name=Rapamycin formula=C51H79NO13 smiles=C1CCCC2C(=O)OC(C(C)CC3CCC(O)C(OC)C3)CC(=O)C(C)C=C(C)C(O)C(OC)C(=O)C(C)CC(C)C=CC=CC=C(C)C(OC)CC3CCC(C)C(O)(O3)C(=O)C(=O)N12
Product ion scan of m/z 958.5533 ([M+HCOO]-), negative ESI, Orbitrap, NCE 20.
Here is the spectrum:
261.1864:100 321.2078:99 590.3297:27 101.0606:25[C5H9O2-]
